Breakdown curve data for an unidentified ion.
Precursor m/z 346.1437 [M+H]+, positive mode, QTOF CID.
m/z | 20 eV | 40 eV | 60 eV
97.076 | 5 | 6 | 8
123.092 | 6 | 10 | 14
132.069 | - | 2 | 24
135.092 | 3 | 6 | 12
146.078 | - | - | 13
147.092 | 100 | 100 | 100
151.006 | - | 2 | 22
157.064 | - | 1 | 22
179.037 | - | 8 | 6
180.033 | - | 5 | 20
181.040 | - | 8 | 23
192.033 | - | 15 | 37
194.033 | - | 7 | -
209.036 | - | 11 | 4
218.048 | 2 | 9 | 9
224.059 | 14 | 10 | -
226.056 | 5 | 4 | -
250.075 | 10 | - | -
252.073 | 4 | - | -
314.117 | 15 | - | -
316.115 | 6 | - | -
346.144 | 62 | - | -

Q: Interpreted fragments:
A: 314.117 C16H17ClN5+; 224.059 C10H11ClN3O+; 192.033 C9H7ClN3+; 180.033 C8H7ClN3+; 151.006 C7H4ClN2+; 147.092 C9H11N2+; 135.092 C8H11N2+; 132.069 C8H8N2+
Q: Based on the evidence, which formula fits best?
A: C17H20ClN5O
Q: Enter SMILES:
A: COC1CC(c2nc(C)c(C)[nH]2)N(c2ncc(Cl)c(C)c2C#N)C1
